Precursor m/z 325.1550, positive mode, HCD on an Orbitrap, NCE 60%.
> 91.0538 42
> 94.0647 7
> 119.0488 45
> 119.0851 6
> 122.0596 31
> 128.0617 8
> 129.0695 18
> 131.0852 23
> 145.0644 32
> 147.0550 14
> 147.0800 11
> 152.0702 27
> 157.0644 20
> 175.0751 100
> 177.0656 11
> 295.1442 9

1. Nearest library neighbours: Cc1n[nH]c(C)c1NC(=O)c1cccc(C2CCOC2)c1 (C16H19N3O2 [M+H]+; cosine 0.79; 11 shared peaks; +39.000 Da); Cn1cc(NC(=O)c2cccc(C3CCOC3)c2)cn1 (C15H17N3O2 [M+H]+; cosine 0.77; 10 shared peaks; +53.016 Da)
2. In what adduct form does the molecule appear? [M+H]+
3. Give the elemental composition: C19H20N2O3
4. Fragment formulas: 175.0751 C11H11O2+; 119.0488 C8H7O+; 91.0538 C7H7+
5. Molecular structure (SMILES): O=C(Nc1cnc2c(c1)COCC2)c1cccc(C2CCOC2)c1
